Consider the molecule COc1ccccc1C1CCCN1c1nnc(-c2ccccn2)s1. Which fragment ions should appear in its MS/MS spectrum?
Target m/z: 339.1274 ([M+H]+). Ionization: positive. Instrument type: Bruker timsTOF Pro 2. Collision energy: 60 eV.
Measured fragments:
strong (>30%): 91.055 103.055 121.066 128.062 129.071 131.050 146.074
medium (5-30%): 104.038
